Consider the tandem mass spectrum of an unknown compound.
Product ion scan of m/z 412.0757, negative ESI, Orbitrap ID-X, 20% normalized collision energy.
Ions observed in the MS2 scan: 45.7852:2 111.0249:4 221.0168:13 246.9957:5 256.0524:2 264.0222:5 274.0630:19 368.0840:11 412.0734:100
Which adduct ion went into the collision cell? [M-H]-
Molecular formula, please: C22H17ClFNO4
Enter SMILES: CC(NC(=O)c1cc(Cl)ccc1Oc1ccc(F)cc1)c1ccc(C(=O)O)cc1
